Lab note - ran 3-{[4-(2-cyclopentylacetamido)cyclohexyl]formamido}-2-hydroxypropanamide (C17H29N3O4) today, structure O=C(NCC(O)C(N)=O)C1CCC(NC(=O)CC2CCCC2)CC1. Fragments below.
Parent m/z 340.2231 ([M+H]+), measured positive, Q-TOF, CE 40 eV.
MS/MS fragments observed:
30-100%:
126.0920 [C7H12NO+]
5-30%:
83.0862 [C6H11+]	105.0665 [C3H9N2O2+]	168.1029 [C9H14NO2+]	213.1239 [C10H17N2O3+]
0-5%:
81.0704 [C6H9+]	196.0977 [C10H14NO3+]	212.1403 [C10H18N3O2+]
